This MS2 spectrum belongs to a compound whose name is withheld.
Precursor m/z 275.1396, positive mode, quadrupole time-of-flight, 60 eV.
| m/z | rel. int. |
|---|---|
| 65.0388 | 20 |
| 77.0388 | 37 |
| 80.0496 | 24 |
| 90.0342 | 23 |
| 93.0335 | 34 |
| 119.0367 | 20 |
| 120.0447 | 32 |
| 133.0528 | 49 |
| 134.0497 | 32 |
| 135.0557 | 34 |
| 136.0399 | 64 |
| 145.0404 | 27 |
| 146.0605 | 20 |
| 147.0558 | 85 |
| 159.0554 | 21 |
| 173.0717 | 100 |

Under [M+H]+, neutral M equals 275.1396 - 1.0073 = 274.1323 Da.
18 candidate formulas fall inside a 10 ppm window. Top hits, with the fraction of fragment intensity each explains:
C15H18N2O3 +2.1 ppm, 95%
C13H15FN6 -6.9 ppm, 85%
C8H15FN8O2 +7.7 ppm, 82%
The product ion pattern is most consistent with C15H18N2O3 (mass error +2.1 ppm, RDBE 8).
Formulas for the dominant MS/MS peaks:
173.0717 C10H9N2O+, loss of C5H10O2
147.0558 C8H7N2O+, loss of C7H12O2
135.0557 C7H7N2O+, loss of C8H12O2
134.0497 C7H6N2O+, loss of C8H13O2
120.0447 C7H6NO+, loss of C8H13NO2
93.0335 C6H5O+, loss of C9H14N2O2
77.0388 C6H5+, loss of C9H14N2O3; phenyl
Fragmentation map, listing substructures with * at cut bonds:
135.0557 *N(*)c1nc2ccccc2o1
134.0497 *N(*)c1nc2ccccc2o1
120.0447 *c1nc2ccccc2o1
The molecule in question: ethyl 1-(1,3-benzoxazol-2-yl)piperidine-3-carboxylate (C15H18N2O3), SMILES CCOC(=O)C1CCCN(c2nc3ccccc3o2)C1.
